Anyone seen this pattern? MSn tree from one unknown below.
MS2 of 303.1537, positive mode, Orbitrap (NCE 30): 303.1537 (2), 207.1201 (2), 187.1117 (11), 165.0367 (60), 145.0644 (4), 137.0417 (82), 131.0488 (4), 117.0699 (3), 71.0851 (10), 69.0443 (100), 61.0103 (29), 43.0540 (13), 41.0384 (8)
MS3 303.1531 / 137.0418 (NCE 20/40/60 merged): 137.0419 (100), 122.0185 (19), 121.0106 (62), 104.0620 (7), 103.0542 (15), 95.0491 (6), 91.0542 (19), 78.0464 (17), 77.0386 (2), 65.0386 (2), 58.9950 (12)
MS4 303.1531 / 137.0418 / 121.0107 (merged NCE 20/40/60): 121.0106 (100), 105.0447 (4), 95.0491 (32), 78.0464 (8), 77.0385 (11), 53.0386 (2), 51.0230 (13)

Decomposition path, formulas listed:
C17H23N2OS+, minus C9H14N2O gives C8H9S+, minus CH4 gives C7H5S+
Adduct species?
[M+H]+
Best-fit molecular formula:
C17H22N2OS
Write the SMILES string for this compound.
CCCCCOc1ccccc1C(=CSC)n1ccnc1
Title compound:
Neticonazole
